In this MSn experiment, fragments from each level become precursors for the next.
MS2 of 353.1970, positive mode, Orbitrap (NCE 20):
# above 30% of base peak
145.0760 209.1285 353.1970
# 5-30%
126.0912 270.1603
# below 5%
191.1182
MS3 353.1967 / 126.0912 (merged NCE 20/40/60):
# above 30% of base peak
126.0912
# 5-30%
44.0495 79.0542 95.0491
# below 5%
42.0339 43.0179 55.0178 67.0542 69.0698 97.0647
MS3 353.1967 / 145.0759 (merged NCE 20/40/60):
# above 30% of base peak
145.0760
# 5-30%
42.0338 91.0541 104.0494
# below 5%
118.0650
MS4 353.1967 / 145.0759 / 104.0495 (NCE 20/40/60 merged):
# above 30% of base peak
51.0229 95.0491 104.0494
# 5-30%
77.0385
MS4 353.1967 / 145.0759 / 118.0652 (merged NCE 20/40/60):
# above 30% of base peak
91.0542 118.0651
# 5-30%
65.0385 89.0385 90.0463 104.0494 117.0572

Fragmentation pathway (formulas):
C20H25N4O2+, minus C13H13N3O gives C7H12NO+
C20H25N4O2+, minus C11H16N2O2 gives C9H9N2+, minus C2H3N gives C7H6N+
C20H25N4O2+, minus C11H16N2O2 gives C9H9N2+, minus CHN gives C8H8N+
adduct: [M+H]+
formula: C20H24N4O2
smiles: Cc1cc(CNC2CC(Cn3ccnc3-c3ccccc3)CC2O)no1
name: rac-(1R,2R)-2-{[(5-methyl-1,2-oxazol-3-yl)methyl]amino}-4-[(2-phenyl-1H-imidazol-1-yl)methyl]cyclopentan-1-ol
